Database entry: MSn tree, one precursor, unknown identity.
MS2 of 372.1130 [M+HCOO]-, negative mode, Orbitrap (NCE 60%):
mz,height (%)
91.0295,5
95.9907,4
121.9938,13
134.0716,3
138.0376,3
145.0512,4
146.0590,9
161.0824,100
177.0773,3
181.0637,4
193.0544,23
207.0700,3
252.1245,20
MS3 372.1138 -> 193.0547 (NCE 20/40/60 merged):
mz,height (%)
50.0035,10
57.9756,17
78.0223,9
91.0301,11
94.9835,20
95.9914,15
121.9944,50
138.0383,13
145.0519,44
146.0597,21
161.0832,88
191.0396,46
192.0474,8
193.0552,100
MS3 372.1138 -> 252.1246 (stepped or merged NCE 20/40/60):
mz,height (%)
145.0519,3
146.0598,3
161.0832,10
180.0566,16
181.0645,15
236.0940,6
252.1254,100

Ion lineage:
C17H18N5O3S- -(C9H9NO3)-> C8H9N4S-
- Which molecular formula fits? C16H17N5OS
- Output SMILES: CC(C)c1nnc2ccc(SCC(=O)Nc3ccccc3)nn12
